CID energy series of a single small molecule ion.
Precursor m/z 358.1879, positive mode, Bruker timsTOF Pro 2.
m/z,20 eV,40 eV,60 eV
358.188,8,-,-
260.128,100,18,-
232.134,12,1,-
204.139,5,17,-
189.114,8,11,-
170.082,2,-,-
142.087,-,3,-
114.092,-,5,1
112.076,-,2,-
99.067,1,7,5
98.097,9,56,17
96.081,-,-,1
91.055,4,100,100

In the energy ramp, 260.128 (C15H18NO3+) starts as the base peak and 91.055 (C7H7+) ends as it.
Which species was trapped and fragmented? [M+H]+. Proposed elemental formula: C18H23N5O3. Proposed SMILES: Cn1cnnc1NC(=O)CN1CCCCC(OCc2ccccc2)C1=O.
